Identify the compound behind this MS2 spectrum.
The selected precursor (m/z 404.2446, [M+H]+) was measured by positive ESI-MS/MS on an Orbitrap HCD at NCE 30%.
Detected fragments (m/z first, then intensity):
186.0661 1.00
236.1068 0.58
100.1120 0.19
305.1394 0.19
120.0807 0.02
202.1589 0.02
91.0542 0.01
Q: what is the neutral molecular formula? C24H29N5O. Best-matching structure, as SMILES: CC1CCN(C(CNC(=O)c2ccccc2Cn2cncn2)c2ccccc2)CC1.
